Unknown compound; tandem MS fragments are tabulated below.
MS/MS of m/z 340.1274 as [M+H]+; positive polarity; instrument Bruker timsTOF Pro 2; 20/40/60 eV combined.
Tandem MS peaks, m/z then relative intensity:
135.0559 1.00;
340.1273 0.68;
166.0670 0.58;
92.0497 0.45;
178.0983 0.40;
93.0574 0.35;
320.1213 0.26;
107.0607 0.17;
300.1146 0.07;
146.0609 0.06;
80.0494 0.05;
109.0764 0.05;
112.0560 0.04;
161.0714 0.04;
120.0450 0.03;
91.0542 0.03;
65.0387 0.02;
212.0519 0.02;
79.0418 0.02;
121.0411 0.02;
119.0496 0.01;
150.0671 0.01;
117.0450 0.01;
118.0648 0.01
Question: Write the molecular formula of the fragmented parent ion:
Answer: C16H17F3N3O2+
Question: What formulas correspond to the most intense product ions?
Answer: 320.1213 C16H16F2N3O2+; 93.0574 C6H7N+; 92.0497 C6H6N+
Question: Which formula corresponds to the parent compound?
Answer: C16H16F3N3O2
Question: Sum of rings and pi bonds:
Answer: 9
Question: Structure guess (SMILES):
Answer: O=C(NCCOc1ccccc1C(F)(F)F)NCc1cccnc1
